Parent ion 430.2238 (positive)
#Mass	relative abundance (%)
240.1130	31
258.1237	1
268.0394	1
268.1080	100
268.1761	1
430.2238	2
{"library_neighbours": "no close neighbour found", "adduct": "[M+H]+", "candidate_formulas": "C25H27N5O2 (+0.1 ppm), C18H32F4N3O2P (-0.7 ppm), C20H28ClN9 (+2.1 ppm), C15H33FN5O6P (+3.0 ppm), C19H37F2NO3S2 (-4.1 ppm); 47 CHNOPSFCl formulas within 5 ppm", "formula": "C25H27N5O2", "precursor_ion": "C25H28N5O2+", "fragments": "268.1080 C15H14N3O2+, 240.1130 C14H14N3O+", "groups": "amide, aniline nitrogen, benzene ring, indole, piperazine", "smiles": "CCCc1nnc(-c2cc3ccccc3n2CC(=O)N2CCN(c3ccccc3)CC2)o1", "instrument": "Orbitrap ID-X", "collision_energy": "NCE 20%"}
